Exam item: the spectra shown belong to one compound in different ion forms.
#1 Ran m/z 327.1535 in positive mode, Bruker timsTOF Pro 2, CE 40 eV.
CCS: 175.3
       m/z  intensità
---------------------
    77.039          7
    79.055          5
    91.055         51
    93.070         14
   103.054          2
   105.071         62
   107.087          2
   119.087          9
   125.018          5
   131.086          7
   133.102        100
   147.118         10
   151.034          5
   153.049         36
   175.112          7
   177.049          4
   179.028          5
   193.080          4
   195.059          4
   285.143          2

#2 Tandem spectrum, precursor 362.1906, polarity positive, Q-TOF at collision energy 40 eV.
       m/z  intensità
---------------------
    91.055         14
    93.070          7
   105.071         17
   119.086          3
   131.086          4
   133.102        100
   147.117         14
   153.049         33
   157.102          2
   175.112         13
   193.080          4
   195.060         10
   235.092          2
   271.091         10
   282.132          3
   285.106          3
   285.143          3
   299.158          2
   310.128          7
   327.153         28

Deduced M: 344.1568 from 327.1535 as [M+H-H2O]+; 344.1568 from 362.1906 as [M+NH4]+.
- Formula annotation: C19H24N2O2S
- Write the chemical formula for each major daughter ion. from the [M+NH4]+ precursor, 327.153 C19H23N2OS+, 153.049 C7H9N2S+, 147.117 C11H15+, 133.102 C10H13+, 105.071 C8H9+
- Translate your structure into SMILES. CCc1cc(C#N)c(NC(=O)CC23CC4CC(CC(O)(C4)C2)C3)s1
- Common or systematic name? N-(3-cyano-5-ethylthiophen-2-yl)-2-(3-hydroxyadamantan-1-yl)acetamide
